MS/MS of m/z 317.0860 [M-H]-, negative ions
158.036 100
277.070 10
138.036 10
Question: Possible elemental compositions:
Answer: C15H12F2N4O2 (+1.4 ppm), C16H21Cl2FO (-6.5 ppm), C12H22ClF2O3P (-9.6 ppm), C10H10F4N8 (-10.0 ppm); 71 CHNOPSFCl formulas within 10 ppm
Question: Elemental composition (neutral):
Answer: C15H12F2N4O2
Question: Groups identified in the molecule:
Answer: amide, benzene ring, pyridine, pyrazole
Question: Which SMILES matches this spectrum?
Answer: O=C(Nc1cccc2cn[nH]c12)c1cccc(OCC(F)F)n1
Question: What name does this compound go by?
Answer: 6-(2,2-difluoroethoxy)-N-(1H-indazol-7-yl)pyridine-2-carboxamide
Question: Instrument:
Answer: Bruker timsTOF Pro 2
Question: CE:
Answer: 40 eV
Question: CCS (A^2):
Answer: 179.2
